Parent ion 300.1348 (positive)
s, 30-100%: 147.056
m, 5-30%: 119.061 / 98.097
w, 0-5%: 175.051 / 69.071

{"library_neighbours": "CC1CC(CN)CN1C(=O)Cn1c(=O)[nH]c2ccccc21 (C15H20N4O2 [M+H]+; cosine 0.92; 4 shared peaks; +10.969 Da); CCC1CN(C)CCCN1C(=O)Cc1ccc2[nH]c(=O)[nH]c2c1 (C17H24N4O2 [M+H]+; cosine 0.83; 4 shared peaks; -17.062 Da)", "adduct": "[M+H-NH3]+", "candidate_formulas": "C8H22ClFN8O2 (+0.8 ppm), C10H26Cl2N6O (-1.4 ppm), C16H20N4O3 (+1.7 ppm), C13H21FN4O4 (-1.9 ppm), C10H21N8O2P (+4.9 ppm); 36 CHNOPSFCl formulas within 10 ppm", "formula": "C16H20N4O3", "fragments": "147.056 C8H7N2O+, 119.061 C7H7N2+, 98.097 C6H12N+", "rdbe": "9", "smiles": "NC(=O)CN(C(=O)Cn1c(=O)[nH]c2ccccc21)C1CCCC1", "name": "N-(carbamoylmethyl)-N-cyclopentyl-2-(2-oxo-2,3-dihydro-1H-1,3-benzodiazol-1-yl)acetamide", "instrument": "Bruker timsTOF Pro 2", "collision_energy": "40 eV", "ccs": "168.4"}
